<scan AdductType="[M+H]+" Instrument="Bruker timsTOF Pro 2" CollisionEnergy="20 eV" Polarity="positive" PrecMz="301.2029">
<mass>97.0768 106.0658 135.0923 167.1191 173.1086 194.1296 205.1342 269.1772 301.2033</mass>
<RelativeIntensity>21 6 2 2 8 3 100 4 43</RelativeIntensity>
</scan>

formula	C17H24N4O
groups	methoxy; tertiary amine; pyridine; pyrrolidine; imidazole
smiles	COC1CC(c2nc(C)c(C)[nH]2)N(Cc2cccnc2C)C1
